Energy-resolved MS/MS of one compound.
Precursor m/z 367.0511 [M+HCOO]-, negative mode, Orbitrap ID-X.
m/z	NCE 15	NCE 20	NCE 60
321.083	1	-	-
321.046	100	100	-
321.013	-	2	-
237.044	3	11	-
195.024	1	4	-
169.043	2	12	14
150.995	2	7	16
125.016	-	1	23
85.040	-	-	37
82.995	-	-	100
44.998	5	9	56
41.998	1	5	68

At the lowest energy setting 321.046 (C15H14ClN2O2S-) is the base peak; at the highest, 82.995 (C4H3S-) is.
Q: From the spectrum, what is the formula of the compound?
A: C15H15ClN2O2S
Q: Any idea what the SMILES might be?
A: O=C(Cc1ccc(Cl)cc1)NCCNC(=O)c1cccs1
